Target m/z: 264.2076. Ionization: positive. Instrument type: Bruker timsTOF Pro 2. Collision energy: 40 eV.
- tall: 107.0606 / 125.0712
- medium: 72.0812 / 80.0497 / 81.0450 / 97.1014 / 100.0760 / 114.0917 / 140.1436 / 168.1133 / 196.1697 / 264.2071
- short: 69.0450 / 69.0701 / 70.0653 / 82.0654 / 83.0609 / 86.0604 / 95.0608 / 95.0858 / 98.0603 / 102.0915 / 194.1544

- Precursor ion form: [M+H]+
- MolecularFormula: C15H25N3O
- Write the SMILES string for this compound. c1cnn(CC2CN(CC3CCCCC3)CCO2)c1
- Identified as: 4-(cyclohexylmethyl)-2-[(1H-pyrazol-1-yl)methyl]morpholine
